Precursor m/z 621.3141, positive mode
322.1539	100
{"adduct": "[2M+Na]+", "neutral_mass": "299.1634", "formula": "C17H21N3O2", "rdbe": "9", "instrument": "Bruker timsTOF Pro 2", "collision_energy": "20 eV", "ccs": "249.7"}
